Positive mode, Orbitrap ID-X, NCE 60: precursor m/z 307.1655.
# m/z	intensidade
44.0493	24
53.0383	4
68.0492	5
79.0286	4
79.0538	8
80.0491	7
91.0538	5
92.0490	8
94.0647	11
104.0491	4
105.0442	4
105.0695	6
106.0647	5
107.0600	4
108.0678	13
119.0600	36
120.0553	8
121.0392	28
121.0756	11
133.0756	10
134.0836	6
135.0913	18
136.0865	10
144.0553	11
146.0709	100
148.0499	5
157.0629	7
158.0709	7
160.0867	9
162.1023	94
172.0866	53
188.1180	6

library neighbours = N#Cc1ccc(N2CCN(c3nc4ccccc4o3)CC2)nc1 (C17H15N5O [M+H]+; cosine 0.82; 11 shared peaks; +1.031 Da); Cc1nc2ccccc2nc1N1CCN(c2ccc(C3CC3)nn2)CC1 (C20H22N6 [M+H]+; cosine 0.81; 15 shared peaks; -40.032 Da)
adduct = [M+H]+
neutral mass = 306.1593
candidate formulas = C16H22N2O4 (+0.9 ppm), C13H23FN2O5 (-2.9 ppm), C17H18N6 (-3.5 ppm), C11H23ClN6O2 (+3.7 ppm), C10H23N6O3P (+4.2 ppm); 11 CHNOPSFCl formulas within 5 ppm
formula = C17H18N6
precursor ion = C17H19N6+
smiles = N#Cc1ccc(N2CCN(c3ccc(C4CC4)nn3)CC2)nc1
name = 6-[4-(6-Cyclopropylpyridazin-3-yl)piperazin-1-yl]pyridine-3-carbonitrile
